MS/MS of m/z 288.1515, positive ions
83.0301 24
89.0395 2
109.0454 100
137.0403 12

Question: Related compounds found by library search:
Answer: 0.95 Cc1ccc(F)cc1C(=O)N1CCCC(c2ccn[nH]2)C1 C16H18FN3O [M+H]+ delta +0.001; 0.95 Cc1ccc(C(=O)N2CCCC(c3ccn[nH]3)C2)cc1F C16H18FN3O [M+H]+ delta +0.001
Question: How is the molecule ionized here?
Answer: [M+H]+
Question: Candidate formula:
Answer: C16H18FN3O
Question: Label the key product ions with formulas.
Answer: 137.0403 C8H6FO+, 109.0454 C7H6F+
Question: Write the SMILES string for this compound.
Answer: Cc1ccc(F)cc1C(=O)N1CCCC(n2cccn2)C1
Question: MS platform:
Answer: Bruker timsTOF Pro 2
Question: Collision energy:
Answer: 60 eV
Question: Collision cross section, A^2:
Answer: 162.3
